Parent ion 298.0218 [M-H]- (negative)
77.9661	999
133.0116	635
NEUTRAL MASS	299.0286
FORMULA	C12H13NO4S2
NAME	(3R)-3-(1-benzothiophene-2-sulfonamido)butanoic acid
SMILES	CC(CC(=O)O)NS(=O)(=O)c1cc2ccccc2s1
INSTRUMENT	Bruker timsTOF Pro 2
COLLISION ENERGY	60 eV
CCS	163.9
